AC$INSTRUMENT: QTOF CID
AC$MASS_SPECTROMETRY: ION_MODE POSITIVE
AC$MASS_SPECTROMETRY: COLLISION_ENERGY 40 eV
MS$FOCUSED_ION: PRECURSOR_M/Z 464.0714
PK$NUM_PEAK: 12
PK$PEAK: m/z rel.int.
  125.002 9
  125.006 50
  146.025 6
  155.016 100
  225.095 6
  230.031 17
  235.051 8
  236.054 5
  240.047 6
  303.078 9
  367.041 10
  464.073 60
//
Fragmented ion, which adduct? [M+Na]+
MONOISOTOPIC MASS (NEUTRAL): 441.0817
Assign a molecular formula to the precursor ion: C21H19N3NaO4S2+
For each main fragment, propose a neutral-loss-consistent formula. 155.016 C7H7O2S+; 125.006 C6H5OS+; 125.002 C9HO+
Any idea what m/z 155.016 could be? C7H7O2S+
Q: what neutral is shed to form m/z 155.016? C14H12N3NaO2S
Based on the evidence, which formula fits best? C21H19N3O4S2
How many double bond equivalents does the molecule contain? 14
Predicted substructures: amide, sulfonamide, benzene ring, thiophene
Proposed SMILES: C(=O)(c1ccccc1NC(=O)c1cccs1)N1CCc2ccc(S(=O)(=O)NC)cc21
Assigned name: N-{2-[6-(methylsulfamoyl)-2,3-dihydro-1H-indole-1-carbonyl]phenyl}thiophene-2-carboxamide
